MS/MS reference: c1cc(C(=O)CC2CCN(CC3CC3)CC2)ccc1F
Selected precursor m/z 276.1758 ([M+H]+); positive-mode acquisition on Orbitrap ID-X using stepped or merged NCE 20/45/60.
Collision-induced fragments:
276.1761	100
55.0541	49
82.0649	33
123.0239	18
136.1119	15
222.1292	7
44.0494	7
234.1291	3
53.0385	2
